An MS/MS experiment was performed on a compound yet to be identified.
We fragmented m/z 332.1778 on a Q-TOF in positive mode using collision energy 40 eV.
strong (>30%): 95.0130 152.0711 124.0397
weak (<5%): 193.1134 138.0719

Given [M+H]+, one obtains M = 332.1778 - 1.0073 = 331.1705 Da.
Formula: C18H22FN3O2, +2.8 ppm, RDBE 9 (one of 37 candidates at 10 ppm).
Assigned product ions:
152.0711 C8H10NO2+, loss of C10H13FN2
124.0397 C6H6NO2+, loss of C12H17FN2
95.0130 C5H3O2+, loss of C13H20FN3
Note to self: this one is O=C(NCCCN1CCN(c2ccccc2F)CC1)c1ccco1, C18H22FN3O2.
